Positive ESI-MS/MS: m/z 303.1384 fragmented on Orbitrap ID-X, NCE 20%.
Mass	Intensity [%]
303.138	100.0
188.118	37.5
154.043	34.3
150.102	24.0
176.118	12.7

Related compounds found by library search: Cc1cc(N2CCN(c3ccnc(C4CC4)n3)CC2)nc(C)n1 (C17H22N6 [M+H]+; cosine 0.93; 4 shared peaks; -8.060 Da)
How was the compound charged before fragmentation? [M+H]+
Exact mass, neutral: 302.1314
Anyone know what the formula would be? C14H18N6S
The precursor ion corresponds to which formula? C14H19N6S+
MS2 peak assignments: 188.118 C11H14N3+, 176.118 C10H14N3+, 154.043 C6H8N3S+, 150.102 C8H12N3+
rdbe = 9
SMILES: C1CC1c1nc(C)cc(NC2CN(c3nnc(C)s3)C2)n1
